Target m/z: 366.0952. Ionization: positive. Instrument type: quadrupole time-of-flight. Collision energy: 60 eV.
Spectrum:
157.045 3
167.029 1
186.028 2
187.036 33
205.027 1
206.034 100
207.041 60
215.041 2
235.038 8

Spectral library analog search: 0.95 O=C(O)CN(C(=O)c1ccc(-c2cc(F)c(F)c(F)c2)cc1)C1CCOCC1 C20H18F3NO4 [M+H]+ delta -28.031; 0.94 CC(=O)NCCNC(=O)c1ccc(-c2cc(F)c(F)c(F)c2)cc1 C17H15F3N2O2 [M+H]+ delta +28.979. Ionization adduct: [M+H]+. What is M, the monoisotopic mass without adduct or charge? 365.0875. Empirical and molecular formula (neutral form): C18H14F3NO4. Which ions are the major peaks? 207.041 C12H6F3+, 206.034 C12H5F3+, 187.036 C12H5F2+. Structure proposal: O=C(O)C1CN(C(=O)c2ccc(-c3cc(F)c(F)c(F)c3)cc2)CCO1.
